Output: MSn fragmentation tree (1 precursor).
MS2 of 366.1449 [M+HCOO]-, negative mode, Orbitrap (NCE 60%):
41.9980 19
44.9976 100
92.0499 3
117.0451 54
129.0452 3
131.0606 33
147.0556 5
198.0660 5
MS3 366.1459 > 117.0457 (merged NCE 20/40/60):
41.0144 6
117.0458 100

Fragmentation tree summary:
C20H20N3O4- -(C13H15NO4)-> C7H5N2-
- Assigned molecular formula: C19H19N3O2
- Write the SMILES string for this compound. O=C(Cn1cnc2ccccc21)NCC1Cc2ccccc2CO1
